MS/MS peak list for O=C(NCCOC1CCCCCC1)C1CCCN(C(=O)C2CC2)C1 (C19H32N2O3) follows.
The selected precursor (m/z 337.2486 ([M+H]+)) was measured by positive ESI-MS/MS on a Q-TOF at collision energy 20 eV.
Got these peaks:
**Big peaks [> 30 %]** 223.1448 / 241.1555
**Mid-size peaks [5–30 %]** 180.1027 / 337.2489
**Small peaks [≤ 5 %]** 173.1292
CCS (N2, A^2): 188.1
